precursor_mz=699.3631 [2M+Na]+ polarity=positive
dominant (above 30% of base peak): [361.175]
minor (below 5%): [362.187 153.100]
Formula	C18H22N6O
Fragments	361.175 C18H22N6NaO+
Groups	secondary amine; benzene ring; pyrazole
Name	{[(2R,3S)-2-(1-methyl-1H-pyrazol-5-yl)oxolan-3-yl]methyl}({[3-(1H-1,2,4-triazol-1-yl)phenyl]methyl})amine
Smiles	Cn1nccc1C1OCCC1CNCc1cccc(-n2cncn2)c1
Instrument	Bruker timsTOF Pro 2
Collision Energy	20 eV
